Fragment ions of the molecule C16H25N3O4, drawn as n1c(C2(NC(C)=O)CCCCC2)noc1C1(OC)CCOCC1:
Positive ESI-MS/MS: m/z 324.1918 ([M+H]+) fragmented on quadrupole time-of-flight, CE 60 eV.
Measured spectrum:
large (above 30% of base peak): 85.0650 / 98.0966
medium (5-30%): 79.0542 / 81.0700 / 115.0757
small (below 5%): 77.0389
